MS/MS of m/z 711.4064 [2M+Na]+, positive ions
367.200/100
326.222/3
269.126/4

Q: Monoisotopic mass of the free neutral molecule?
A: 344.2100
Q: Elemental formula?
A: C20H28N2O3
Q: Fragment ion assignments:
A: 367.200 C20H28N2NaO3+; 269.126 C14H18N2NaO2+
Q: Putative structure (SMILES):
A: O=C(Cc1ccccc1)N1CCN(C(=O)CC2(O)CCCCC2)CC1
Q: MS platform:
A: Bruker timsTOF Pro 2
Q: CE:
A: stepped 20/40/60 eV
Q: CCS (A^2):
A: 256.8
